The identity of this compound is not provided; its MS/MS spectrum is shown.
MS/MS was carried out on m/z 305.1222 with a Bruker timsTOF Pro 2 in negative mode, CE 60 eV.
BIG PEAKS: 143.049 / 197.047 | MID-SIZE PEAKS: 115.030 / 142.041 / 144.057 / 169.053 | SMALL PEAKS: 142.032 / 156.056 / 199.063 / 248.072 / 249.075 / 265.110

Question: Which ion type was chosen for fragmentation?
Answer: [M-H]-
Question: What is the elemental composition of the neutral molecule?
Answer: C15H16F2N4O
Question: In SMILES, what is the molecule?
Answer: CC1CN(C(=O)c2cccc(-c3ncn[nH]3)c2)CCC1(F)F
